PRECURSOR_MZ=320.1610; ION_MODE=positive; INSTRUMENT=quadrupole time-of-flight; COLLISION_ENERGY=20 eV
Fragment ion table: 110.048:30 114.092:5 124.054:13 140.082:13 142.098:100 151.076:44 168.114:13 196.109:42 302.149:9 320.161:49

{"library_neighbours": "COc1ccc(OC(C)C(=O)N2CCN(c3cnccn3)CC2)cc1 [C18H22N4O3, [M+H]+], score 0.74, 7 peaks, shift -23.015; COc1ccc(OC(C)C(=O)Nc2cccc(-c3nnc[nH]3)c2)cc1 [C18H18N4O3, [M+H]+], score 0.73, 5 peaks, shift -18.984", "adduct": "[M+H]+", "formula": "C16H21N3O4", "fragments": "302.149 C16H20N3O3+; 196.109 C9H14N3O2+; 168.114 C8H14N3O+; 151.076 C9H11O2+; 142.098 C6H12N3O+; 140.082 C6H10N3O+; 124.054 C7H8O2+; 110.048 C5H6N2O+", "rdbe": "8", "smiles": "COc1ccc(OC(C)C(=O)N2CCN3C(=O)NCC3C2)cc1"}
